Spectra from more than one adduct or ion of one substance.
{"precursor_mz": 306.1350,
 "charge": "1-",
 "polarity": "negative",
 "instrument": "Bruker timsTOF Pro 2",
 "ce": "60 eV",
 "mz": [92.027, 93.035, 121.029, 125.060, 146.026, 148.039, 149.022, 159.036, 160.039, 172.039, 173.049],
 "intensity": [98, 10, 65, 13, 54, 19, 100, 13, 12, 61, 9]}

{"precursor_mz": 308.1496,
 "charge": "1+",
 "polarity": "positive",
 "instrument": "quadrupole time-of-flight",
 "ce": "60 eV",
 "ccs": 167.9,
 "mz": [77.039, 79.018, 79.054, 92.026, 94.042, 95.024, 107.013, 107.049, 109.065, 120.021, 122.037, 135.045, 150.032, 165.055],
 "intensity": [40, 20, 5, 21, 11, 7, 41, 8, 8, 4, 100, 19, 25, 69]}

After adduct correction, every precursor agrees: 307.1423 from 306.1350 as [M-H]-, 307.1423 from 308.1496 as [M+H]+.
Anyone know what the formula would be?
C16H21NO5
Key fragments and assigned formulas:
from the [M+H]+ precursor, 165.055 C9H9O3+; 122.037 C7H6O2+; 92.026 C6H4O+; 79.018 C5H3O+; 77.039 C6H5+
So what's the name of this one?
1-(2,4-dimethoxybenzamido)cyclohexane-1-carboxylic acid
Any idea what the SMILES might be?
COc1ccc(C(=O)NC2(C(=O)O)CCCCC2)c(OC)c1
